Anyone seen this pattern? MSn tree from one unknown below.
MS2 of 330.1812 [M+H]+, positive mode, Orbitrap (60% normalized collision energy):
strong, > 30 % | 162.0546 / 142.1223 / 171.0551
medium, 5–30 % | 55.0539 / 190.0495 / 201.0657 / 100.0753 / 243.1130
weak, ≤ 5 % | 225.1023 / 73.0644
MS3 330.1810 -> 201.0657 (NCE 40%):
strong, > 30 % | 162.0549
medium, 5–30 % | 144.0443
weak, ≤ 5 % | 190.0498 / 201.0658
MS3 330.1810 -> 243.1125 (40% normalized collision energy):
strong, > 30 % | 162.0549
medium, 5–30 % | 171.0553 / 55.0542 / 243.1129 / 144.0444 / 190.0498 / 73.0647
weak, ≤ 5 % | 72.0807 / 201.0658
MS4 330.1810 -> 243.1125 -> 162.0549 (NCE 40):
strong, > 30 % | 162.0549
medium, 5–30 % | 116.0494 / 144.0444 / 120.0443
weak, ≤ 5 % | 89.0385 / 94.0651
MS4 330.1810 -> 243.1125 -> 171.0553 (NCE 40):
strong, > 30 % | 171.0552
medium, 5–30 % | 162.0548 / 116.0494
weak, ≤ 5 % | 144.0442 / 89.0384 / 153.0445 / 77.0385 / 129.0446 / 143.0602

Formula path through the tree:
C18H24N3O3+ -(C7H15NO)-> C11H9N2O2+
C18H24N3O3+ -(C4H9NO)-> C14H15N2O2+ -(C4H8O)-> C10H7N2O+
formula: C18H23N3O3
smiles: O=C(NCCCCN1CCOCC1)c1cc(=O)c2ccccc2[nH]1
